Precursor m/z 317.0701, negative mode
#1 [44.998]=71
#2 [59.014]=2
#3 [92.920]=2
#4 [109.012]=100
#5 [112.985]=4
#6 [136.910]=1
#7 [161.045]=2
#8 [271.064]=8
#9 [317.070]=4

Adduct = [M+HCOO]-
Formula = C12H16O5S
Class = Organosulfur compounds > Thioethers
Smiles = OCC1OC(Sc2ccccc2)C(O)C(O)C1O
Name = Phenyl beta-D-thiogalactopyranoside
Instrument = Orbitrap ID-X, MSn scans merged into one pseudo-MS2
Collision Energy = NCE 15/20/40/60 merged
